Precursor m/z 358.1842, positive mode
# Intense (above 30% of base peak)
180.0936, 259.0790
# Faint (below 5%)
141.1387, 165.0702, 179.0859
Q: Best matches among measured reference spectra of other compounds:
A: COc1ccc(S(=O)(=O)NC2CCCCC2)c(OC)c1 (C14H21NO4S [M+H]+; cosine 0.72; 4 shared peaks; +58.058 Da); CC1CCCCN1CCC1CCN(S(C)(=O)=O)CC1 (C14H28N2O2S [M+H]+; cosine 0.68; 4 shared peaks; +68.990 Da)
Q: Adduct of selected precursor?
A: [M+H]+
Q: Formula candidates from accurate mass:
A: C15H33Cl2N3S (-0.8 ppm), C21H27NO2S (+1.9 ppm), C11H28N5O6P (-2.2 ppm); 21 CHNOPSFCl formulas within 5 ppm
Q: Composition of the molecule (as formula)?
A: C21H27NO2S
Q: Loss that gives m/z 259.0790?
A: C6H13N
Q: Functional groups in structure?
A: sulfone, secondary amine, benzene ring
Q: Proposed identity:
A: N-[(3-methanesulfonylphenyl)(4-methylphenyl)methyl]cyclohexanamine
Q: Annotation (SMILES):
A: c1cc(C)ccc1C(NC1CCCCC1)c1cccc(S(C)(=O)=O)c1
Q: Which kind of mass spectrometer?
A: Orbitrap ID-X
Q: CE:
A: NCE 30
